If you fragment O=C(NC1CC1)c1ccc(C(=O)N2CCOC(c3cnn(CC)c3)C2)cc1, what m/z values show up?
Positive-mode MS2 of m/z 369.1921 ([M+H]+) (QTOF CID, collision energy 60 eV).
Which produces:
{"mz": [77.039, 89.039, 91.055, 104.026, 105.034, 105.070, 115.055, 117.058, 119.050, 123.056, 132.021, 133.029, 145.053, 146.061, 160.040, 160.077], "rel": [39, 23, 35, 100, 72, 15, 27, 44, 16, 17, 15, 16, 14, 19, 21, 39]}
Collision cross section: 184.7
